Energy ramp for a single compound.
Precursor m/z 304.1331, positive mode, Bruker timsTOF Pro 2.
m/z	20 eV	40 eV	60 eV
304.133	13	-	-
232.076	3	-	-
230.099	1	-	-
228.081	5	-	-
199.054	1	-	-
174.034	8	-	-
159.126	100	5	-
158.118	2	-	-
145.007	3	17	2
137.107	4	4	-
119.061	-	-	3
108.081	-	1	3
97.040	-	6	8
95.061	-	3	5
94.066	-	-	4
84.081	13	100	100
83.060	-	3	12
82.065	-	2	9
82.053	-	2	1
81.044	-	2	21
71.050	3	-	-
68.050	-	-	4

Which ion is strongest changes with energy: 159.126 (C8H17NO2+) at the low end, 84.081 (C5H10N+) at the high end.
1. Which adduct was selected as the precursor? [M+H]+
2. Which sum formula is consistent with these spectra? C12H21N3O4S
3. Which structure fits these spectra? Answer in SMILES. COCC1CN(S(=O)(=O)c2ccnn2C)CC(C)(C)O1
